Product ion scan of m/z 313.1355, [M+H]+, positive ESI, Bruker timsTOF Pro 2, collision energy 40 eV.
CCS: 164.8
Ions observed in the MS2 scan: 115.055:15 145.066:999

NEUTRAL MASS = 312.1274
CANDIDATE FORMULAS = C12H25ClN2O3S (+2.5 ppm), C18H17FN2O2 (+2.6 ppm), C17H22ClFO2 (-3.2 ppm), C15H18F6 (-9.8 ppm); 40 CHNOPSFCl formulas within 10 ppm
FORMULA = C18H17FN2O2
SMILES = CC12CC(NC(=O)N1Cc1ccccc1F)c1ccccc1O2
